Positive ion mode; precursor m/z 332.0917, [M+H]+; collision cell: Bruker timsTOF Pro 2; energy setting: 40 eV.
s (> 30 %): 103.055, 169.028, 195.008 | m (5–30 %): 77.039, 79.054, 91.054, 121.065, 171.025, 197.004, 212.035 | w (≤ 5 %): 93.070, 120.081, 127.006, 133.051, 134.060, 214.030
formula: C15H14ClN5O2
smiles: O=C(Nc1nc2ccc(Cl)cn2n1)NC(CO)c1ccccc1
name: 3-{6-chloro-[1,2,4]triazolo[1,5-a]pyridin-2-yl}-1-(2-hydroxy-1-phenylethyl)urea
